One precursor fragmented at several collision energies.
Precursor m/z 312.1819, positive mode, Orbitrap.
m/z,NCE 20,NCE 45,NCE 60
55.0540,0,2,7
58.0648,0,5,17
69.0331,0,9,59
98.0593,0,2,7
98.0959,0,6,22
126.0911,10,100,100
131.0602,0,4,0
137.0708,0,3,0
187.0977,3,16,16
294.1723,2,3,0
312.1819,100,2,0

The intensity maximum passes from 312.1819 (C17H22N5O+) at low energy to 126.0911 (C7H12NO+) at high energy.
1. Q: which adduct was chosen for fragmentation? [M+H]+
2. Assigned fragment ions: 187.0977 C10H11N4+; 126.0911 C7H12NO+; 98.0959 C6H12N+; 69.0331 C4H5O+; 58.0648 C3H8N+
3. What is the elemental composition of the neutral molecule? C17H21N5O
4. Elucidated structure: Cc1nc(NC(C)CN2CCCC2=O)cc(-c2ccccn2)n1
